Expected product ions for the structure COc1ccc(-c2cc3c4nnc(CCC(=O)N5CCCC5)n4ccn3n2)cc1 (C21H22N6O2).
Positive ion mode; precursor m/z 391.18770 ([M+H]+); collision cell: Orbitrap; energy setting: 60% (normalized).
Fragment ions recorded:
320.11441 (rel. 103)
292.11963 (rel. 64)
278.10391 (rel. 1000)
277.09641 (rel. 25)
207.07916 (rel. 20)
